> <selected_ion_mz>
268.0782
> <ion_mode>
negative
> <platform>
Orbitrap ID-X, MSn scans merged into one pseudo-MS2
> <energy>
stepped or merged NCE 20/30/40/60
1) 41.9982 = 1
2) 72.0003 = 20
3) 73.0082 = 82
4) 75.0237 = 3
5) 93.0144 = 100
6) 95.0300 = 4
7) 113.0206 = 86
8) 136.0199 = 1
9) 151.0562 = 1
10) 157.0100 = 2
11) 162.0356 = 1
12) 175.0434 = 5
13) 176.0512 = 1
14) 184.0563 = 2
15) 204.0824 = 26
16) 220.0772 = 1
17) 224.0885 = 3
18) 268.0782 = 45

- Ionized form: [M-H]-
- What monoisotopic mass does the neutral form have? 269.0863
- Candidate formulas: C9H20NO4PS (+1.5 ppm), C9H12FN7S (-1.5 ppm), C6H10F3N7O2 (+2.5 ppm), C13H13F2NO3 (-3.2 ppm), C8H16FN3O4S (+3.4 ppm); 13 CHNOPSFCl formulas within 5 ppm
- What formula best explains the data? C13H13F2NO3
- Looking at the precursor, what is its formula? C13H12F2NO3-
- Putative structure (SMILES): O=C(NC1(C(=O)O)CCCC1)c1cc(F)ccc1F
